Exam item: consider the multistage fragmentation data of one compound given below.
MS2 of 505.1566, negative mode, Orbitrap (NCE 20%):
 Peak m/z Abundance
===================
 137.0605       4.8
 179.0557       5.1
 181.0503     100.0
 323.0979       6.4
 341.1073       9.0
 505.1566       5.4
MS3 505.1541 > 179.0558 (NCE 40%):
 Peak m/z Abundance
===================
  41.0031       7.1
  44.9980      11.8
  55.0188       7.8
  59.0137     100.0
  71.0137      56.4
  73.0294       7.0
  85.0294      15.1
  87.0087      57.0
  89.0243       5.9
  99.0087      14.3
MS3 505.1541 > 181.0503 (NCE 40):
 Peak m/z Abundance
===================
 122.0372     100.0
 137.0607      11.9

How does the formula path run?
C21H29O14- -(C15H18O8)-> C6H11O6-
C21H29O14- -(C12H20O10)-> C9H9O4-
{"adduct": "[M-H]-", "formula": "C21H30O14", "class": "Organic oxygen compounds > Organooxygen compounds > Carbohydrates and carbohydrate conjugates", "smiles": "COc1cc(O)cc(C)c1C(=O)OC1C(CO)OC(OC2C(O)C(O)C(O)C(O)C2O)C(O)C1O"}
